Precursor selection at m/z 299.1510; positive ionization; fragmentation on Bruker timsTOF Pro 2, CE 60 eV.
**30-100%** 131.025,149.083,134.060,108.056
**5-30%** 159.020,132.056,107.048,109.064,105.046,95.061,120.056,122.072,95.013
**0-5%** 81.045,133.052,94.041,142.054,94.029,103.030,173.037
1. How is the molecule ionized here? [M+H]+
2. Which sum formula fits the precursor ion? C16H19N4O2+
3. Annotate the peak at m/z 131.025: C7H3N2O+
4. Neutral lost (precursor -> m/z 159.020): C8H16N2
5. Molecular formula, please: C16H18N4O2
6. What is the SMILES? c1ccc(-c2nc(C#N)c(N3CCN(CC(=C)C)CC3)o2)o1
